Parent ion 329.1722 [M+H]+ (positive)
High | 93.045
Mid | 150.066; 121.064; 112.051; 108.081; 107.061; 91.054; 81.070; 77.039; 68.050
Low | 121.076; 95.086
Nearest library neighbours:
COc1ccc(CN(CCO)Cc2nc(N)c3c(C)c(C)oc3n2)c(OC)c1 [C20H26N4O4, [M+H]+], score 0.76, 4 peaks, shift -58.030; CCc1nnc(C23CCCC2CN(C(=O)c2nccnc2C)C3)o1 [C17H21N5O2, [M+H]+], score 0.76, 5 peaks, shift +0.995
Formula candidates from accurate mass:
C16H20N6O2 (+0.5 ppm), C13H26F2N2O3S (+5.2 ppm), C8H25ClN10S (-7.2 ppm), C9H25N6O5P (+7.7 ppm); 41 CHNOPSFCl formulas within 10 ppm
Molecular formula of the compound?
C16H20N6O2
Assign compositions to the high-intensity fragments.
150.066 C7H8N3O+, 121.064 C8H9O+, 93.045 C5H5N2+
Please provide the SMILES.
n1c(C)ccnc1C(=O)N1CCC(C2CC2)C1c1n[nH]c(=O)n1C
Best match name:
3-[3-cyclopropyl-1-(4-methylpyrimidine-2-carbonyl)pyrrolidin-2-yl]-4-methyl-4,5-dihydro-1H-1,2,4-triazol-5-one
Which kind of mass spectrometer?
Bruker timsTOF Pro 2
CE:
60 eV
CCS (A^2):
178.8
